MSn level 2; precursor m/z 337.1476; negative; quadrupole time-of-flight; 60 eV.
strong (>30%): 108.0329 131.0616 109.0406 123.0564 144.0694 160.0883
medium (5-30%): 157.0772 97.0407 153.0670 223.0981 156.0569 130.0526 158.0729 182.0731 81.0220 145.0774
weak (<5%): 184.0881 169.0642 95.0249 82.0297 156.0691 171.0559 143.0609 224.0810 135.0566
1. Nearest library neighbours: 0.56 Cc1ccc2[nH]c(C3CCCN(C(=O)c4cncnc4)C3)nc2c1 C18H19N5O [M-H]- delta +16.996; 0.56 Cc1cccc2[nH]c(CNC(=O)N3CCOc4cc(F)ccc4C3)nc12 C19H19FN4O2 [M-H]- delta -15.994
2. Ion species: [M-H]-
3. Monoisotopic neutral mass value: 338.1554
4. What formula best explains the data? C16H20F2N4O2
5. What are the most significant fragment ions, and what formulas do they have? 131.0616 C8H7N2-; 109.0406 C5H5N2O-; 108.0329 C5H4N2O-
6. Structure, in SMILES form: Cc1ccc2[nH]c(CNC(=O)C3COCCN3CC(F)F)nc2c1
